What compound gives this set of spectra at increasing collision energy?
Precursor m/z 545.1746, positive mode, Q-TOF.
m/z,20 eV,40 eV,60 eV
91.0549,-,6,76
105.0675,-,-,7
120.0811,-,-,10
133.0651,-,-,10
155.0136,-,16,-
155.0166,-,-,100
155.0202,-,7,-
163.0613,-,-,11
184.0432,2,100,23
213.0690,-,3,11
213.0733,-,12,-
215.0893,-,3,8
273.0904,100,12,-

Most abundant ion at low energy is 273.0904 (C11H17N2O4S+); at high energy it is 155.0166 (C7H7O2S+).
Adduct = [2M+H]+
Fragments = 273.0904 C11H17N2O4S+; 213.0690 C9H13N2O2S+; 184.0432 C8H10NO2S+; 155.0166 C7H7O2S+; 91.0549 C7H7+
Formula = C11H16N2O4S
Smiles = CNS(=O)(=O)c1cccc(CNC(=O)COC)c1
